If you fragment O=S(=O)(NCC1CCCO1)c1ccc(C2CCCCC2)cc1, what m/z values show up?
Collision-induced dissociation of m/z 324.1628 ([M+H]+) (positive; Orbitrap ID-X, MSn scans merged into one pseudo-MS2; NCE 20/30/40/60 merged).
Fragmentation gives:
324.1624; 32.3 = C17H26NO3S+ / 240.1051; 16.2 = C12H18NO2S+ / 236.1104; 7.0 = C13H18NOS+ / 223.0787; 32.4 = C12H15O2S+ / 207.0837; 9.2 = C12H15OS+ / 177.1273; 5.8 / 131.0853; 7.3 = C10H11+ / 125.0054; 10.0 = C6H5OS+ / 117.0696; 15.4 = C9H9+ / 105.0696; 10.3 = C8H9+ / 97.0105; 6.4 = C5H5S+ / 91.0540; 55.7 = C7H7+ / 85.0644; 24.7 = C5H9O+ / 84.0804; 100.0 = C5H10N+ / 81.0697; 5.4 = C6H9+ / 67.0539; 21.7 = C5H7+ / 65.0385; 8.4 = C5H5+ / 57.0696; 5.2 = C4H9+ / 56.0492; 14.6 = C3H6N+
